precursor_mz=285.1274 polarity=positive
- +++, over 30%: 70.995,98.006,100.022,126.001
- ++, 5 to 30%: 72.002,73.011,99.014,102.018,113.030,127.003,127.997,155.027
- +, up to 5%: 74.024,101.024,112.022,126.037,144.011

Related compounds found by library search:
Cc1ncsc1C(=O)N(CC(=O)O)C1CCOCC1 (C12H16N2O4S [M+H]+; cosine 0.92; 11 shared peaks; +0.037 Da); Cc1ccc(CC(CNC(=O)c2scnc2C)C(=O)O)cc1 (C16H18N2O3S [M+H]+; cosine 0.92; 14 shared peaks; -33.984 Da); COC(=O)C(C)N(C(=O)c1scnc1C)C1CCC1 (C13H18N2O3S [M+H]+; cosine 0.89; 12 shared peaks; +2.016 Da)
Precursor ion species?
[M+H]+
Top-ranked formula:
C13H20N2O3S
PRECURSOR_FORMULA:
C13H21N2O3S+
Major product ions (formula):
126.001 C5H4NOS+, 100.022 C4H6NS+, 98.006 C4H4NS+
Structural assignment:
C(C)(C)CN(CC(=O)OCC)C(=O)c1scnc1C
MS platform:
Bruker timsTOF Pro 2
Which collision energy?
60 eV
Collision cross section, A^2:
168.8
